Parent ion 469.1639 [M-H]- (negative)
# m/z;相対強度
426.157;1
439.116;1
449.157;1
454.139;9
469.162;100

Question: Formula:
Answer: C22H23FN6O5
Question: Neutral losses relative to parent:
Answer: CH3 (a methyl radical) to 454.139
Question: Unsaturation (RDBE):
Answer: 14
Question: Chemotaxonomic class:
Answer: Benzenoids > Benzene and substituted derivatives > Aniline and substituted anilines
Question: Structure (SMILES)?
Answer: COc1cc(Nc2ncc(F)c(Nc3ccc4c(n3)NC(=O)C(C)(C)O4)n2)cc(OC)c1OC
Question: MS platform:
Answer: Orbitrap ID-X
Question: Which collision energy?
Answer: 20% (normalized)
